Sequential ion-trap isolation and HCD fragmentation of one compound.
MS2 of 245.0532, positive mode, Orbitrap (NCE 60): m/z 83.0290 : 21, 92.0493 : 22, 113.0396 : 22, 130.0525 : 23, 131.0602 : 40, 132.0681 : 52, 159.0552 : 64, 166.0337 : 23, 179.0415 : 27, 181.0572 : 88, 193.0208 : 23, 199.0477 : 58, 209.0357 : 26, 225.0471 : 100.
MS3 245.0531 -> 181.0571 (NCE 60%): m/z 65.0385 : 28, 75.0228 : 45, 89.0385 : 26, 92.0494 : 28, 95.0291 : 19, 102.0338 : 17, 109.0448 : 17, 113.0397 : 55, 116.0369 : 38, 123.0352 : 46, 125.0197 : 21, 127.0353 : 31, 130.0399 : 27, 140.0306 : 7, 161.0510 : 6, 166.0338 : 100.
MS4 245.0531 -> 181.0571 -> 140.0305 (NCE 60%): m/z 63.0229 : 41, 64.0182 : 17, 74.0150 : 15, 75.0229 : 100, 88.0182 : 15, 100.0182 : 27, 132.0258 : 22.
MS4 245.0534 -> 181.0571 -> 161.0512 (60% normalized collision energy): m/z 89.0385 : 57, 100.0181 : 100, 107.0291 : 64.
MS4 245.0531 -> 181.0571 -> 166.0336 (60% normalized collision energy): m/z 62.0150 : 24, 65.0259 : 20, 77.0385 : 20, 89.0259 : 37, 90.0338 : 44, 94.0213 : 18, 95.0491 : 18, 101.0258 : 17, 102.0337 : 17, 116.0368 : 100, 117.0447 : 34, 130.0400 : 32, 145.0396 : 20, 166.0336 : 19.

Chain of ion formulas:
C10H8F3N2O2+ -(CHFO2)-> C9H7F2N2+ -(C2H3N)-> C7H4F2N+
C10H8F3N2O2+ -(CHFO2)-> C9H7F2N2+ -(FH)-> C9H6FN2+
C10H8F3N2O2+ -(CHFO2)-> C9H7F2N2+ -(CH3)-> C8H4F2N2+
Ionized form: [M+H]+
What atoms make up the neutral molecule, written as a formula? C10H7F3N2O2
Structure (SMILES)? c1(C(F)(F)F)nc2cc(C(=O)O)ccc2n1C
